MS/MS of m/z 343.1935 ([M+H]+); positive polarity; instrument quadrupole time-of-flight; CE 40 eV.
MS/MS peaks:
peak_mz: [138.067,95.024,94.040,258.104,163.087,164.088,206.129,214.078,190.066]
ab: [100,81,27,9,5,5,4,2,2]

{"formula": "C19H23FN4O", "smiles": "O=C(c1ccnn1C1CCCC1)N1CCNCC1c1cccc(F)c1"}
